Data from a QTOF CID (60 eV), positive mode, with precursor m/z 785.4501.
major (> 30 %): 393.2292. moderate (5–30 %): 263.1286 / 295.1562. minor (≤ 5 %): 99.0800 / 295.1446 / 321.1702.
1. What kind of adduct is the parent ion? [2M+H]+
2. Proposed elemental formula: C23H28N4O2
3. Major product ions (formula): 393.2292 C23H29N4O2+, 295.1562 C17H19N4O+, 263.1286 C16H15N4+
4. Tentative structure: C1(C)(OC)CN(c2nnc(-c3cccc4ccccc34)n2CC2CCCCO2)C1
